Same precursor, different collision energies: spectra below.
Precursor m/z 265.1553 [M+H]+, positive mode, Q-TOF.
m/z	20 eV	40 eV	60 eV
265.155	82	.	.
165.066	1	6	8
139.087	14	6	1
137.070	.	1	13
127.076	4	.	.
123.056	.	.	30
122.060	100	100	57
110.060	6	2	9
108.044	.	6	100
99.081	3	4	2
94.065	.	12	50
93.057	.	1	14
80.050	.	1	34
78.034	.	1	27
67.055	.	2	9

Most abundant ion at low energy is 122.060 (C7H8NO+); at high energy it is 108.044 (C6H6NO+).
1. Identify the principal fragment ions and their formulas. 139.087 C7H11N2O+, 137.070 C7H9N2O+, 123.056 C6H7N2O+, 122.060 C7H8NO+, 108.044 C6H6NO+, 94.065 C6H8N+, 93.057 C6H7N+, 80.050 C5H6N+
2. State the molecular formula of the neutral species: C14H20N2O3
3. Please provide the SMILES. c1cc(OC)ncc1CNC(=O)C1CCCOC1C
